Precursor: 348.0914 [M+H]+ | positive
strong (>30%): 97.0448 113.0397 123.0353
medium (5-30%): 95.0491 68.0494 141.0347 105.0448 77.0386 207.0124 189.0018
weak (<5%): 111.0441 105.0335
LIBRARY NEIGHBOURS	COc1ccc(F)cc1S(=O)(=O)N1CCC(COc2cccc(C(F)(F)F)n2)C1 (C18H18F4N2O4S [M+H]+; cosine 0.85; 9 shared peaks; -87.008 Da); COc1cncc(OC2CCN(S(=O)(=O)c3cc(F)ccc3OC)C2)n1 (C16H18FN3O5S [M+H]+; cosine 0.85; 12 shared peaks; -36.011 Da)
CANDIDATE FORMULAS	C9H17Cl2F2N7O (+0.4 ppm), C14H18FNO6S (+0.7 ppm), C17H17NO5S (+4.0 ppm); 38 CHNOPSFCl formulas within 5 ppm
FORMULA	C14H18FNO6S
SMILES	COC(=O)C1CC(OC)CN1S(=O)(=O)c1cc(F)ccc1OC
INSTRUMENT	Orbitrap ID-X
COLLISION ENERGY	NCE 60%
